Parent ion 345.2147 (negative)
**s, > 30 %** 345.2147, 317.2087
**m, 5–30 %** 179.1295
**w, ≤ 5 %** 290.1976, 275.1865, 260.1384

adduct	[M-H]-
formula	C16H26N8O
precursor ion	C16H25N8O-
fragments	179.1295 C9H15N4-
smiles	CCC(C)C(C(=O)Nc1n[nH]c(CCC2CCCC2)n1)n1cnnn1
instrument	Orbitrap ID-X
collision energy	NCE 20%
